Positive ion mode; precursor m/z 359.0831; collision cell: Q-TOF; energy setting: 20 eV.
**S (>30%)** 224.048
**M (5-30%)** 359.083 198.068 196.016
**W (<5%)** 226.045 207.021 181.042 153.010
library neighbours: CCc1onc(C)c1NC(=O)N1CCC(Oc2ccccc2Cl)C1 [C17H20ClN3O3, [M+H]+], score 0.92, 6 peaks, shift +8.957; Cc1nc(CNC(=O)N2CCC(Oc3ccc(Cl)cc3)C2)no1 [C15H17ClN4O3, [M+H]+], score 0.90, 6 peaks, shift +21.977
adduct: [M+H]+
candidate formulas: C15H19ClN2O4S (+1.2 ppm), C14H24Cl2O4S (-3.9 ppm), C10H13F3N4O7 (+6.1 ppm); 137 CHNOPSFCl formulas within 10 ppm
formula: C15H19ClN2O4S
smiles: O=C(NC1CCS(=O)(=O)C1)N1CCC(Oc2ccc(Cl)cc2)C1
